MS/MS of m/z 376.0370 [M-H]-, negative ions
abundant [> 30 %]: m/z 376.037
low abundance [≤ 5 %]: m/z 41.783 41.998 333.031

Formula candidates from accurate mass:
C17H10F3N3O2S (-0.8 ppm), C14H14ClF6NS (+0.8 ppm), C10H19NO10S2 (-2.0 ppm), C25H6F3N (-2.5 ppm); 78 CHNOPSFCl formulas within 5 ppm
Molecular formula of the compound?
C17H10F3N3O2S
Identify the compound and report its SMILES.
c1(=O)[nH]c(=O)c2sc3nc(Cc4ccccc4)cc(C(F)(F)F)c3c2[nH]1
Instrument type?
Orbitrap ID-X
Collision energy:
20% (normalized)
